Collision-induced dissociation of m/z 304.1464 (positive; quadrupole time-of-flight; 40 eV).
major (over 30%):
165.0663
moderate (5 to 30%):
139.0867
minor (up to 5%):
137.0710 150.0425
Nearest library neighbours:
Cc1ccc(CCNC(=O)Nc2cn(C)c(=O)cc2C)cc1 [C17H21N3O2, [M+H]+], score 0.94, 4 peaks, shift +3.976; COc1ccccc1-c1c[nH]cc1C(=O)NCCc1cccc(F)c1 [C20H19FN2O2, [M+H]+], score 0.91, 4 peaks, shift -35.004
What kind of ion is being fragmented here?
[M+H]+
Possible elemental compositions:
C10H24Cl2FN5 (-0.5 ppm), C16H18FN3O2 (+2.7 ppm), C11H19ClFN7 (+5.5 ppm); 27 CHNOPSFCl formulas within 10 ppm
What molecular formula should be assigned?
C16H18FN3O2
Can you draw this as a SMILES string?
Cc1cc(=O)n(C)cc1NC(=O)NCCc1ccccc1F
